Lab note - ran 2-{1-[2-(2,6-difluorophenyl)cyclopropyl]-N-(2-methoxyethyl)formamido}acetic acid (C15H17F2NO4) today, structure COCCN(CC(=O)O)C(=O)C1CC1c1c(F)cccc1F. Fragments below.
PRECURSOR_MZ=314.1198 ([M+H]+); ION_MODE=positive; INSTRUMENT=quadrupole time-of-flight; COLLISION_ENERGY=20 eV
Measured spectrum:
big peaks [30-100%]: [134.0815, 181.0464, 282.0942]
mid-size peaks [5-30%]: [88.0763, 153.0515]
small peaks [0-5%]: [102.0556, 268.1150, 314.1213]
CCS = 167.3
